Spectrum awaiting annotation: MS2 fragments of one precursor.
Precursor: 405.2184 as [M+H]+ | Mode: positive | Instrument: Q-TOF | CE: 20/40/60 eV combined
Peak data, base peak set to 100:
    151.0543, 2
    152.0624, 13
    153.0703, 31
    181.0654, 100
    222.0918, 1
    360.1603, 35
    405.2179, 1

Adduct [M+H]+ -> M = 405.2184 - 1.0073 = 404.2111 Da
There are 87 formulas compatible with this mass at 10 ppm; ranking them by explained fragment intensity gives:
C18H28N8OS +1.1 ppm, 100%
C25H28N2O3 +2.8 ppm, 100%
C16H30FN6O3P +2.5 ppm, 81%
C22H29FN2O4 0.0 ppm, 80%
C23H33O4P -1.3 ppm, 80%
Equal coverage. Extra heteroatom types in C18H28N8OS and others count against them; C25H28N2O3 stands (+2.8 ppm, RDBE 13).
Candidate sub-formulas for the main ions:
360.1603 C23H22NO3+, loss of dimethylamine or ethylamine (C2H7N)
181.0654 C13H9O+, loss of C12H20N2O2
153.0703 C12H9+, loss of C13H20N2O3
152.0624 C12H8+, loss of C13H21N2O3
Pretty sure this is COc1ccc(C(CNC(=O)c2ccc(-c3ccccc3)cc2)N(C)C)cc1OC - formula checks out as C25H28N2O3.
